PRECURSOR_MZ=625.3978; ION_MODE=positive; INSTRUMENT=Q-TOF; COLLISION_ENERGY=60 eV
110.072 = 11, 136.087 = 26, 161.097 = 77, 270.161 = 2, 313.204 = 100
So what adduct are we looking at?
[2M+H]+
Deduce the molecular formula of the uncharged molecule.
C18H24N4O
What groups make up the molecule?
amide; benzene ring
Compound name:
4-tert-butyl-N-(1-{5H,6H,7H-pyrrolo[2,1-c][1,2,4]triazol-3-yl}ethyl)benzamide
Best-matching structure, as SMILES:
CC(NC(=O)c1ccc(C(C)(C)C)cc1)c1nnc2n1CCC2
